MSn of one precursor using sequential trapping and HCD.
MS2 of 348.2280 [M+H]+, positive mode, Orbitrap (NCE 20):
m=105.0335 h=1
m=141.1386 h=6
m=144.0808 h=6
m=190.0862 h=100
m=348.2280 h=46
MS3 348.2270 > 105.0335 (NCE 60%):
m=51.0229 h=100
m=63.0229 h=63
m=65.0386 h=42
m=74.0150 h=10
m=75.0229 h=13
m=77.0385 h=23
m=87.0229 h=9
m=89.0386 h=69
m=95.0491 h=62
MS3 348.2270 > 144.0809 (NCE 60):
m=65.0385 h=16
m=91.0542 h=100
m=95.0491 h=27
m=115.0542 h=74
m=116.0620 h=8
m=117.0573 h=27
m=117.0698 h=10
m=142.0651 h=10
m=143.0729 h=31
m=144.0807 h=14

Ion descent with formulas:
C19H30N3O3+ -(C12H25N3O2)-> C7H5O+
C19H30N3O3+ -(C9H20N2O3)-> C10H10N+
Formula: C19H29N3O3
Smiles: CC(C)(O)CN1CCN(C(=O)c2ccccc2N2CCOCC2)CC1
